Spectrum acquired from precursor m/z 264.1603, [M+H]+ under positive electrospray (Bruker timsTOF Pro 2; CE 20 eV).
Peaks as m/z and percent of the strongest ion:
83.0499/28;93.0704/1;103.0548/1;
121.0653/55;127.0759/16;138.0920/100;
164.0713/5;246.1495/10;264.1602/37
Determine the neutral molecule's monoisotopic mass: 263.1521
What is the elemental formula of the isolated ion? C15H22NO3+
Dominant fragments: 246.1495 C15H20NO2+; 164.0713 C9H10NO2+; 138.0920 C8H12NO+; 127.0759 C7H11O2+; 121.0653 C8H9O+; 83.0499 C5H7O+
Write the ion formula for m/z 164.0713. C9H10NO2+
What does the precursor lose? H2O (water) to 246.1495
What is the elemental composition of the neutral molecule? C15H21NO3
What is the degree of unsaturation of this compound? 6
Key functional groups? amide, phenol, benzene ring
Proposed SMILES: O=C(CC1CCOCC1)NCCc1cccc(O)c1
